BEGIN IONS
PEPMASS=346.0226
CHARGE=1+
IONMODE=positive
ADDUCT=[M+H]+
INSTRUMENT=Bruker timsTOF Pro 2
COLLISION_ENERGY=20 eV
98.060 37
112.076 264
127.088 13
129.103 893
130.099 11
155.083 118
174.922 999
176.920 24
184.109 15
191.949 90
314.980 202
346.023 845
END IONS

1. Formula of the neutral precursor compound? C12H16BrN3O2S
2. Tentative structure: CN1CC(NC(=O)NCc2ccsc2Br)CCC1=O
3. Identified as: 3-[(2-bromothiophen-3-yl)methyl]-1-(1-methyl-6-oxopiperidin-3-yl)urea
